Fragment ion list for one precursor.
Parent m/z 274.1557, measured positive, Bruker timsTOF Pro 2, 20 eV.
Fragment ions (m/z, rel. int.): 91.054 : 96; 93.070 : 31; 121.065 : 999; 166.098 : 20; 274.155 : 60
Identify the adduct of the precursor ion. [M+H]+. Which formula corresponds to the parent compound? C15H19N3O2. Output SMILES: COc1ccccc1CN(CCO)c1nccc(C)n1.
